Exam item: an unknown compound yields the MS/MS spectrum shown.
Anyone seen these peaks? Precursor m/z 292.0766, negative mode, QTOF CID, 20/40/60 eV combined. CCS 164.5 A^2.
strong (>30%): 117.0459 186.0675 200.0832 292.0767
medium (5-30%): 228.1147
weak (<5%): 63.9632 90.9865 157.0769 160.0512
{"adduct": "[M-H]-", "neutral_mass": "293.0834", "precursor_ion": "C13H14N3O3S-", "fragments": "200.0832 C11H10N3O-, 186.0675 C10H8N3O-, 117.0459 C7H5N2-", "formula": "C13H15N3O3S", "rdbe": "8", "groups": "amide, benzene ring, pyrazole", "smiles": "CC1CN(C(=O)c2n[nH]c3ccccc23)CCS1(=O)=O", "name": "4-(1H-indazole-3-carbonyl)-2-methyl-1lambda6-thiomorpholine-1,1-dione"}
